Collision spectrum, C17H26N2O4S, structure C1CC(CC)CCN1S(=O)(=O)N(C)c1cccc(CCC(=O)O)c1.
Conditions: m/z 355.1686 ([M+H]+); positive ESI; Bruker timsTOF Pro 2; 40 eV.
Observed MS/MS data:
108.081 14
112.113 22
114.128 27
117.059 12
118.066 70
120.081 14
124.076 53
132.081 59
134.097 63
136.076 76
160.076 50
161.084 76
178.087 41
179.094 100
231.186 16
Collision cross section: 176.6
